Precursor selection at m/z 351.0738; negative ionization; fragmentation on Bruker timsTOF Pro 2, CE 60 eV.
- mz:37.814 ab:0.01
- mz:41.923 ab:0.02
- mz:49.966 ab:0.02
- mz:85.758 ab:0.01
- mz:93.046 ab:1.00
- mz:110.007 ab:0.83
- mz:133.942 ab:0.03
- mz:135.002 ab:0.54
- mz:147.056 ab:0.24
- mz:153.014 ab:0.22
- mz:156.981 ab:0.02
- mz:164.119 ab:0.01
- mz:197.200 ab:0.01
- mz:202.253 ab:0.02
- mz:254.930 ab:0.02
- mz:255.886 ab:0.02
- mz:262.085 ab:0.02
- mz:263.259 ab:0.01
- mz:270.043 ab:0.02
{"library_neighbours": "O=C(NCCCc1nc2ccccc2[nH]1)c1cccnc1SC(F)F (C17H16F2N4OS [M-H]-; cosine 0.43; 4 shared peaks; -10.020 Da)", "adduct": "[M-H]-", "formula": "C15H14F2N4O2S", "fragments": "135.002 C6H3N2S-; 110.007 C5H4NS-; 93.046 C5H5N2-", "groups": "amide, thioether, pyridine", "smiles": "O=C(CCNC(=O)c1cccnc1SC(F)F)Nc1ccncc1", "name": "3-({2-[(difluoromethyl)sulfanyl]pyridin-3-yl}formamido)-N-(pyridin-4-yl)propanamide"}
